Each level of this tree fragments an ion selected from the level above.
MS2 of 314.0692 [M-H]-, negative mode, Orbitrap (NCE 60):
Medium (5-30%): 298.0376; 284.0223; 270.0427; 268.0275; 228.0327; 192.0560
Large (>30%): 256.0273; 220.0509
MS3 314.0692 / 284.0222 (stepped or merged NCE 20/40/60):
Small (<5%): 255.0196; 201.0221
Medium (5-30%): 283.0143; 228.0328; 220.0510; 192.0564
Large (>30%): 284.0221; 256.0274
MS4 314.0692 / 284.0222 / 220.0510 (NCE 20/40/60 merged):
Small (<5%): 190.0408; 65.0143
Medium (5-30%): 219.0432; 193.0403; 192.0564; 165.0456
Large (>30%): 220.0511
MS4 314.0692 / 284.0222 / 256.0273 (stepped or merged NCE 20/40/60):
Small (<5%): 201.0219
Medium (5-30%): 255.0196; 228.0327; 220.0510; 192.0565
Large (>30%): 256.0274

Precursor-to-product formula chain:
C16H13ClN3O2-, minus C2H6 gives C14H7ClN3O2-, minus CO gives C13H7ClN3O-
formula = C16H14ClN3O2
class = Benzodiazines
name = Tyrphostin
smiles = COc1cc2ncnc(Nc3cccc(Cl)c3)c2cc1OC
